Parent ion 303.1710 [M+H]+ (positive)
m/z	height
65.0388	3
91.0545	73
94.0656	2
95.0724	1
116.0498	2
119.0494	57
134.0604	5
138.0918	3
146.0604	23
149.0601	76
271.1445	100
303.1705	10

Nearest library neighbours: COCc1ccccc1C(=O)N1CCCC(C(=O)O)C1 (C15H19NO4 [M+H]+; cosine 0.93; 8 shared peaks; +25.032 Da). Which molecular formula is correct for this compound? C17H22N2O3. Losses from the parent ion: CH4O (methanol) to 271.1445. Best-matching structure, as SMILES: COCc1ccccc1C(=O)N1CCC2(CC1)CNC(=O)C2. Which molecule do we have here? 8-[2-(methoxymethyl)benzoyl]-2,8-diazaspiro[4.5]decan-3-one. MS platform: Bruker timsTOF Pro 2. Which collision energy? stepped 20/40/60 eV. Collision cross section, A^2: 174.2.
